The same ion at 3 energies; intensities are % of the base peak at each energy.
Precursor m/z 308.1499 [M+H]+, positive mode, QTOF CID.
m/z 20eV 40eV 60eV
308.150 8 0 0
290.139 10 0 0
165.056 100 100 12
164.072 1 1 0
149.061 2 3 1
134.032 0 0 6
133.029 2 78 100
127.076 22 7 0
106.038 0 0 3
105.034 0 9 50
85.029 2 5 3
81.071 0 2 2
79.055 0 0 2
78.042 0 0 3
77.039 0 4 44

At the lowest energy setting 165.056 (C9H9O3+) is the base peak; at the highest, 133.029 (C8H5O2+) is.
Q: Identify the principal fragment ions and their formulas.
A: 165.056 C9H9O3+; 133.029 C8H5O2+; 127.076 C7H11O2+; 105.034 C7H5O+; 77.039 C6H5+
Q: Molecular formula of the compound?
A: C16H21NO5
Q: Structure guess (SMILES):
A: COc1ccc(CNC(=O)CCC2CCCO2)cc1C(=O)O
